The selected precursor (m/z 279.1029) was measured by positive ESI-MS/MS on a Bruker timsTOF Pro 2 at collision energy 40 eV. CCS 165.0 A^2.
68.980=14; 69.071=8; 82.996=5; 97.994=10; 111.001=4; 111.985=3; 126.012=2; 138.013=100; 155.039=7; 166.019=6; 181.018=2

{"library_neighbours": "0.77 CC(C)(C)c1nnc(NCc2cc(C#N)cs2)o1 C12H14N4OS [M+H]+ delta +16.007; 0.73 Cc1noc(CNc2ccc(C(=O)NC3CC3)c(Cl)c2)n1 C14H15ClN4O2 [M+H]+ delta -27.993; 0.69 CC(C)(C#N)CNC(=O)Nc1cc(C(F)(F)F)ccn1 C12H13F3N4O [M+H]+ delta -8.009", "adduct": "[M+H]+", "neutral_mass": "278.0950", "formula": "C11H14N6OS", "fragments": "166.019 C5H4N5S+; 111.001 C4H3N2S+; 82.996 C4H3S+; 69.071 C5H9+; 68.980 C3HS+", "smiles": "CC(C(=O)NCc1nc(-c2nn[nH]n2)cs1)C1CC1"}
